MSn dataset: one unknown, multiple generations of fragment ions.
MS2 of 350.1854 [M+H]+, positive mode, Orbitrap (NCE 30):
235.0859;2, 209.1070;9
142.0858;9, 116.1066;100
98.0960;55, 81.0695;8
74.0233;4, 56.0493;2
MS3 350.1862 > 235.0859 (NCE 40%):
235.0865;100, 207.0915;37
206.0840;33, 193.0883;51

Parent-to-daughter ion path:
C21H24N3O2+ -(C6H13NO)-> C15H11N2O+
{"formula": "C21H23N3O2", "smiles": "CC1CCC(O)CN1C(=O)Nc1c(-c2ccccc2)[nH]c2ccccc12", "name": "rac-(2R,5S)-5-hydroxy-2-methyl-N-(2-phenyl-1H-indol-3-yl)piperidine-1-carboxamide"}
